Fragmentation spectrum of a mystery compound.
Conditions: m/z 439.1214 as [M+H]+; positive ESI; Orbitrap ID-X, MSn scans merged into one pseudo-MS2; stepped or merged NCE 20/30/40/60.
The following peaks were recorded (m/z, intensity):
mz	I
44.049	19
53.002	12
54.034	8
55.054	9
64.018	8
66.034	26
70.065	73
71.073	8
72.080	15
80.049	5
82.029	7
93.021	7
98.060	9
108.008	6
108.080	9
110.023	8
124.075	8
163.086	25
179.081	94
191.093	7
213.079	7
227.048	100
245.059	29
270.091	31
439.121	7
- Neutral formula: C19H23ClN4O4S
- Which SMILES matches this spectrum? CN(CC(=O)Nc1cc(Cl)ccc1C)S(=O)(=O)c1c[nH]c(C(=O)N2CCCC2)c1
- Can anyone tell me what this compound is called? N-(5-CHLORO-2-METHYLPHENYL)-2-[N-METHYL5-(PYRROLIDINE-1-CARBONYL)-1H-PYRROLE-3-SULFONAMIDO]ACETAMIDE
